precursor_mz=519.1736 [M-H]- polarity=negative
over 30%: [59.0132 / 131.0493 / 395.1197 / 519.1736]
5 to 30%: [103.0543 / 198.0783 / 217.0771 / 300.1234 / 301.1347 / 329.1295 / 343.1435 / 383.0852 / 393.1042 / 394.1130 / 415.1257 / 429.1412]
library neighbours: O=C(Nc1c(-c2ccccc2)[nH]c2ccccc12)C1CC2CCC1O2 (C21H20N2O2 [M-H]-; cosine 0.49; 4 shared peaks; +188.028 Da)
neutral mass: 520.1821
candidate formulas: C29H26F2N2O5 (-0.2 ppm), C25H30F5O4P (+1.3 ppm), C26H27F3N2O6 (-2.4 ppm), C21H25FN8O7 (-4.1 ppm); 220 CHNOPSFCl formulas within 5 ppm
formula: C26H27F3N2O6
fragments: 131.0493 C9H7O-, 103.0543 C8H7-, 59.0132 C2H3O2-
smiles: CC(C)(CO)c1cc2cc(NC(=O)C3(c4ccc5c(c4)OC(F)(F)O5)CC3)c(F)cc2n1CC(O)CO
name: Tezacaftor
instrument: Orbitrap ID-X
collision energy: NCE 20/30/60 merged
